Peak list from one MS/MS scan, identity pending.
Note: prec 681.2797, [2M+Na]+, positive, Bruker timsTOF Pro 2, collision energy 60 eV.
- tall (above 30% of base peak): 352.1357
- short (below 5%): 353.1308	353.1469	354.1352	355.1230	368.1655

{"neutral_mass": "329.1449", "precursor_ion": "C38H46N2NaO4S2+", "formula": "C19H23NO2S", "rdbe": "9", "groups": "amide; benzene ring; thiophene", "name": "3-methyl-N-{[4-(2-methylphenyl)oxan-4-yl]methyl}thiophene-2-carboxamide", "smiles": "c1ccc(C2(CNC(=O)c3sccc3C)CCOCC2)c(C)c1"}
